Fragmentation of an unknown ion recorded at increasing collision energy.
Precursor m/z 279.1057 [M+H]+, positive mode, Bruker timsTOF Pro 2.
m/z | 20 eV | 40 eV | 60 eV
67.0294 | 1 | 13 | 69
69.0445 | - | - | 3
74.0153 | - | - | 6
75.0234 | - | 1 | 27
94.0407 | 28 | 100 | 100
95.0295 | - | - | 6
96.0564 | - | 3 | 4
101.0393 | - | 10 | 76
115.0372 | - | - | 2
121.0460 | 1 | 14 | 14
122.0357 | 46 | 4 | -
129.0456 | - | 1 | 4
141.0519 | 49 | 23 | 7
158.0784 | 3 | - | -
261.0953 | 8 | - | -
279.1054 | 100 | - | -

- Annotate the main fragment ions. 141.0519 C8H7F2+, 122.0357 C5H4N3O+, 75.0234 C6H3+
- Molecular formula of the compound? C13H12F2N4O
- What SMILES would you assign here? Nc1nccnc1C(=O)NCCc1c(F)cccc1F
